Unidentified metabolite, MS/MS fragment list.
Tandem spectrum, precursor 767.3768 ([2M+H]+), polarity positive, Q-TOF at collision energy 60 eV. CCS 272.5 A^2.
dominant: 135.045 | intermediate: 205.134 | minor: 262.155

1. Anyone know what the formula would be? C21H25N3O4
2. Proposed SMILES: CCCC(=O)Nc1cccc(NCC(=O)NCc2ccc3c(c2)OCO3)c1C
